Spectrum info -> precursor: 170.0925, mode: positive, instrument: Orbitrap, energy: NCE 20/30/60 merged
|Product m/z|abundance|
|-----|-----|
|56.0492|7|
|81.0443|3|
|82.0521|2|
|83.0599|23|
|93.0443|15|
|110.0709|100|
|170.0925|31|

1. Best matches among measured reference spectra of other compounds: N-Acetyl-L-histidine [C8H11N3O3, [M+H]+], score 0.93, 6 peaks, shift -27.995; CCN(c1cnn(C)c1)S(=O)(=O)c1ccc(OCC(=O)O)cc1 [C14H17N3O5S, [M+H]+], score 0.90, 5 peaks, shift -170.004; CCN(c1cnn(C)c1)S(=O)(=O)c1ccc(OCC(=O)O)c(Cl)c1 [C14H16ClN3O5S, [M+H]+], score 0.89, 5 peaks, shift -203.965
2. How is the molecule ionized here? [M+H]+
3. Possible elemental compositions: C7H11N3O2 (+0.6 ppm)
4. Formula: C7H11N3O2
5. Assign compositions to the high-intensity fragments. 110.0709 C5H8N3+, 93.0443 C5H5N2+, 83.0599 C4H7N2+, 56.0492 C3H6N+
6. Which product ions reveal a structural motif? 110.0709 = histidine immonium
7. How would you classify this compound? Carboxylic acids and derivatives
8. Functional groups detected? ester, methoxy, primary amine, imidazole
9. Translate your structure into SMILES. COC(=O)C(N)Cc1cnc[nH]1
10. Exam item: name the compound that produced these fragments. Histidine methyl ester
